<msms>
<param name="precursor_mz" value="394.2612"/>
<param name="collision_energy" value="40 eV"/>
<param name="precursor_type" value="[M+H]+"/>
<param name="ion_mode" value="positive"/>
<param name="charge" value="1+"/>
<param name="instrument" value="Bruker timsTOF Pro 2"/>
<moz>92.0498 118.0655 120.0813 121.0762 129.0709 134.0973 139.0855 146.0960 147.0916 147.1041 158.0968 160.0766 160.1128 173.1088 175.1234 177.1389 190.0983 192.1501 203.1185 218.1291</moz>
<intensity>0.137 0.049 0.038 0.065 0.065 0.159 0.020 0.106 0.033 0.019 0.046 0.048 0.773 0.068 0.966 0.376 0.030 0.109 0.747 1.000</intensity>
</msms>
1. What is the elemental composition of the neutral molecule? C23H31N5O
2. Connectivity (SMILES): CN1CCC(NC(=O)NC2CCN(Cc3ccncc3)CC2)C1c1ccccc1
3. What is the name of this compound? 3-(1-methyl-2-phenylpyrrolidin-3-yl)-1-{1-[(pyridin-4-yl)methyl]piperidin-4-yl}urea
